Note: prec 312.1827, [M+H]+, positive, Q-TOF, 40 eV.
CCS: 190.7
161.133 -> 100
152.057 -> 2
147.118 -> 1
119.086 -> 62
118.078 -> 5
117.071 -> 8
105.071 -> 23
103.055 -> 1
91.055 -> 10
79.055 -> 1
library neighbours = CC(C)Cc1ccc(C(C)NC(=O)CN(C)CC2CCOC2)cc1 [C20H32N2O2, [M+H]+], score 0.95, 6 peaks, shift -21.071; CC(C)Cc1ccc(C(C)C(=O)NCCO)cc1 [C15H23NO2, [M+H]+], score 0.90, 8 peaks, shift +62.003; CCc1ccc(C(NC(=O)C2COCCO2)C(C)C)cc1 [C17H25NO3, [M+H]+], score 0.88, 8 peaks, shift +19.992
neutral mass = 311.1746
candidate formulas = C14H22FN5O2 (-1.1 ppm), C17H21N5O (+2.6 ppm), C15H26N3O2P (-2.7 ppm), C17H29NS2 (+4.1 ppm), C12H27FN3O3P (-6.4 ppm); 20 CHNOPSFCl formulas within 10 ppm
formula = C17H21N5O
fragments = 161.133 C12H17+; 119.086 C9H11+; 117.071 C9H9+; 105.071 C8H9+; 91.055 C7H7+
name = 2-(3-cyano-4H-1,2,4-triazol-4-yl)-N-{1-[4-(2-methylpropyl)phenyl]ethyl}acetamide
smiles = CC(C)Cc1ccc(C(C)NC(=O)Cn2cnnc2C#N)cc1
